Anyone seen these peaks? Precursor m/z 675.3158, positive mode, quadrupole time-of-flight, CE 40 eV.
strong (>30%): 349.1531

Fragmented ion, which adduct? [2M+Na]+. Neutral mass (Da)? 326.1630. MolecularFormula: C19H22N2O3. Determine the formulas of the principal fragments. 349.1531 C19H22N2NaO3+.
